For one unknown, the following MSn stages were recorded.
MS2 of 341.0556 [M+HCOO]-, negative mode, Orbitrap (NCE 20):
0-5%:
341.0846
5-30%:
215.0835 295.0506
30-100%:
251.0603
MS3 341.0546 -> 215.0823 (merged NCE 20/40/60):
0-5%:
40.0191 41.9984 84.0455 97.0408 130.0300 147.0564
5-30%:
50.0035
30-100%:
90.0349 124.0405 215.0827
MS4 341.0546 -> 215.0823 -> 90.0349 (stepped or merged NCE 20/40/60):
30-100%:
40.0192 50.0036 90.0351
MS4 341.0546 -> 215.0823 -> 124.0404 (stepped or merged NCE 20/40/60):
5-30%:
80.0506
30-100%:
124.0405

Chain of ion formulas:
C14H14ClN2O6- -(C2H3ClO4)-> C12H11N2O2- -(C6H7NO2)-> C6H4N-
C14H14ClN2O6- -(C2H3ClO4)-> C12H11N2O2- -(C6H5N)-> C6H6NO2-
Q: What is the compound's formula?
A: C13H13ClN2O4
Q: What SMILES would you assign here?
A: O=C(CNC(=O)C1CC1)Nc1ccc(Cl)c(C(=O)O)c1
